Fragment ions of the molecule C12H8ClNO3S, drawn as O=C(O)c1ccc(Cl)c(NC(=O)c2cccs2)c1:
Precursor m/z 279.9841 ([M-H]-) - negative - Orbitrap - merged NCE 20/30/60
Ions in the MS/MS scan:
DOMINANT, > 30 %: 82.9956; 200.0170; 235.9935; 279.9833
INTERMEDIATE, 5–30 %: 41.9981; 89.0266; 91.0184; 126.0111; 151.9905; 195.9799; 244.0065
MINOR, ≤ 5 %: 56.9803
